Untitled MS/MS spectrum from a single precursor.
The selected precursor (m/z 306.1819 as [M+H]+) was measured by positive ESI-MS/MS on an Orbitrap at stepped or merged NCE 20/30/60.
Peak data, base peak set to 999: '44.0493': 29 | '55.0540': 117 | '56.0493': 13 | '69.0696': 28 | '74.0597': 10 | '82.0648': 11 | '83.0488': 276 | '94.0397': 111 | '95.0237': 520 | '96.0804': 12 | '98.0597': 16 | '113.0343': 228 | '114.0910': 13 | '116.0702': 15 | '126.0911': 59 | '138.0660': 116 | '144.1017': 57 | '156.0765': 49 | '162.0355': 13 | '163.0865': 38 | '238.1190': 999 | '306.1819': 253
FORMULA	C16H23N3O3
SMILES	O1CCC2(COCCN2C(=O)c2ccnn2C2CCCC2)C1
